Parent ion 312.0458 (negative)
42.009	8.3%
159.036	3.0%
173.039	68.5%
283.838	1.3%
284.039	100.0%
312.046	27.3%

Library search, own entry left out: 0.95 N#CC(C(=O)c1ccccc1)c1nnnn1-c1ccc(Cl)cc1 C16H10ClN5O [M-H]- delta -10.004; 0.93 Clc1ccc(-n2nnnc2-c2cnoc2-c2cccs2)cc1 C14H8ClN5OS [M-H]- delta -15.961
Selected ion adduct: [M-H]-
Which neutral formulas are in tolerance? C15H9ClFN5 (+0.1 ppm), C6H15Cl2F2N5O3 (+3.4 ppm), C7H16ClN7OS2 (-5.0 ppm); 35 CHNOPSFCl formulas within 5 ppm
Which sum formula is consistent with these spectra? C15H9ClFN5
Compound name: 3-[1-(4-chlorophenyl)-1H-tetraazol-5-yl]-5-fluoro-1H-indole
Assigned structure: Fc1ccc2[nH]cc(-c3nnnn3-c3ccc(Cl)cc3)c2c1
MS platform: Orbitrap ID-X
Which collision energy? stepped or merged NCE 15/20/30/60
